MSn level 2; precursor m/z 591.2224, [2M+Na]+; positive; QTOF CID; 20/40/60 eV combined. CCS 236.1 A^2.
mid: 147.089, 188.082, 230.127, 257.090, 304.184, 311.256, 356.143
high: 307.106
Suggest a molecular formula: C16H16N2O3
Which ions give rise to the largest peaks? 307.106 C16H16N2NaO3+
Which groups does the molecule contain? carboxylic acid; amide; benzene ring; pyridine
Record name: 2-(quinoline-6-amido)cyclopentane-1-carboxylic acid
What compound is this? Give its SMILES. O=C(NC1CCCC1C(=O)O)c1ccc2ncccc2c1
